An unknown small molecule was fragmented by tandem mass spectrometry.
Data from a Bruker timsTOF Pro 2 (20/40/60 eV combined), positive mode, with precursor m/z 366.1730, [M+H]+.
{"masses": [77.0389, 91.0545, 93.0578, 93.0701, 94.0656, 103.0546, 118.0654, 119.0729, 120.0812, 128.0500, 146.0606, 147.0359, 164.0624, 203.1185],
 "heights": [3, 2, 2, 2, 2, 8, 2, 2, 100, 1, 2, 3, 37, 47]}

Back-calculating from [M+H]+, 366.1730 - 1.0073 yields a neutral mass of 365.1657 Da.
Accurate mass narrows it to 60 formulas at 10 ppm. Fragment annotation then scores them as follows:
C20H20FN5O +1.5 ppm, 100%
C17H21F2N5O2 -1.7 ppm, 100%
C18H25FN3O2P -3.1 ppm, 100%
C15H23N7O2S +6.4 ppm, 100%
C20H20FN5O and C17H21F2N5O2 explain the fragments about equally well. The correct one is C20H20FN5O (+1.5 ppm, RDBE 13).
Working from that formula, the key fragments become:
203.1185 C12H15N2O+, loss of C8H6FN3
164.0624 C8H7FN3+, loss of C12H14N2O
147.0359 C8H4FN2+, loss of C12H17N3O
120.0812 C8H10N+, loss of C12H11FN4O
103.0546 C8H7+, loss of C12H14FN5O
77.0389 C6H5+, loss of C14H16FN5O; phenyl
Substructure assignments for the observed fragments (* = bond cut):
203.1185 *C(C)c1ccc(NC(=O)NC2CC2)cc1
164.0624 *Nc1ncnc2c(F)cccc12
147.0359 *c1ncnc2c(F)cccc12
103.0546 *c1ccc(C(*)C)cc1
Correct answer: CC(Nc1ncnc2c(F)cccc12)c1ccc(NC(=O)NC2CC2)cc1 with formula C20H20FN5O
